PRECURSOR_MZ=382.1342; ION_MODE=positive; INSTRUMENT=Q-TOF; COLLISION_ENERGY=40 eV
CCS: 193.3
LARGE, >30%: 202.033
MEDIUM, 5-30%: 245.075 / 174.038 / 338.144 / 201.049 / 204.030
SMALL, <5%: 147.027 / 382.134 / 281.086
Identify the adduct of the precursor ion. [M+H]+
Exact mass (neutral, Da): 381.1259
Which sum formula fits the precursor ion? C19H20N5O2S+
Annotated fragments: 338.144 C18H20N5S+, 245.075 C13H13N2OS+, 202.033 C11H8NOS+, 201.049 C11H9N2S+, 174.038 C10H8NS+
Lost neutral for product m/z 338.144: CO2
Q: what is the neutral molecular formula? C19H19N5O2S
Which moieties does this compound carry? amide; lactam; benzene ring; piperazine; pyrazole; thiazole
What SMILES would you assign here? Cc1ccccc1-c1nc(C(=O)N2CCN(c3cnn(C)c3)C(=O)C2)cs1
